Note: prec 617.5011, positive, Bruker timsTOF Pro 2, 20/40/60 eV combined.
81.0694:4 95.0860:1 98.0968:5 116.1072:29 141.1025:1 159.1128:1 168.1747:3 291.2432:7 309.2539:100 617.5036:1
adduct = [2M+H]+
formula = C18H32N2O2
fragments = 309.2539 C18H33N2O2+; 291.2432 C18H31N2O+; 116.1072 C6H14NO+; 98.0968 C6H12N+; 81.0694 C6H9+
rdbe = 4
groups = alcohol; urea
smiles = O=C(NCCC1CC(O)C1)NC1CCC2(CCCCC2)CC1
